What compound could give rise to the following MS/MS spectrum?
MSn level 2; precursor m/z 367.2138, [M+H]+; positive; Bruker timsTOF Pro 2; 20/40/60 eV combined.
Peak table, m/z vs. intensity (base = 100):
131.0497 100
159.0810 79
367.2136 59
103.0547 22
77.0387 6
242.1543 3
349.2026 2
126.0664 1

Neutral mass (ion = [M+H]+): 367.2138 - 1.0073 = 366.2065 Da.
At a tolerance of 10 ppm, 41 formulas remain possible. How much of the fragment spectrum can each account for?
C18H27FN4O3 -0.5 ppm, 100%
C19H31N2O3P -1.9 ppm, 100%
C21H26N4O2 +2.6 ppm, 100%
C20H30O6 +6.2 ppm, 100%
C18H30N4O2S -6.6 ppm, 100%
Fragment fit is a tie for C21H26N4O2 and C20H30O6. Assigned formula C21H26N4O2 (+2.6 ppm, RDBE 11).
Candidate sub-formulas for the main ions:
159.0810 C11H11O+, loss of C10H16N4O
131.0497 C9H7O+, loss of C12H20N4O
103.0547 C8H7+, loss of C13H20N4O2
77.0387 C6H5+, loss of C15H22N4O2; phenyl
Here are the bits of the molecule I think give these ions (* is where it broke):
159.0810 *C(=O)c1ccc(C2CCC2)cc1
77.0387 *c1ccc(*)cc1
Assigned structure C1(Nc2nccc(OC)n2)CCN(C(=O)c2ccc(C3CCC3)cc2)CC1; molecular formula C21H26N4O2.
